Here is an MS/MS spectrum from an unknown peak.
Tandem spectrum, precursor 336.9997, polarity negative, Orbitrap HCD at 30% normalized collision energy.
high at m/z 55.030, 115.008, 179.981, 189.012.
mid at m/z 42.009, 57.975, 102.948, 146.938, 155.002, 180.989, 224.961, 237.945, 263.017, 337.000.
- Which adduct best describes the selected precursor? [M-H]-
- Peak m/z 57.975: CNS-
- Give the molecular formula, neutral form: C11H10N6OS3
- Rings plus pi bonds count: 10
- What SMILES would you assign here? Cn1nnnc1SCC(=O)Nc1nc(-c2cccs2)cs1
